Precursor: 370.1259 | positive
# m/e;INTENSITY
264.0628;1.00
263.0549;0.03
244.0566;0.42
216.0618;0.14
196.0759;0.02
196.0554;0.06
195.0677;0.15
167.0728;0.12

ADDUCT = [M+H]+
NEUTRAL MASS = 369.1188
FORMULA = C18H18F3NO4
PRECURSOR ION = C18H19F3NO4+
FRAGMENTS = 264.0628 C14H9F3NO+; 244.0566 C14H8F2NO+; 195.0677 C13H9NO+
CLASS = Benzenoids > Benzene and substituted derivatives > Benzoic acids and derivatives
SMILES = O=C(OCCOCCO)c1ccccc1Nc1cccc(C(F)(F)F)c1
NAME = Etofenamate
INSTRUMENT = Orbitrap ID-X
COLLISION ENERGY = 60% (normalized)
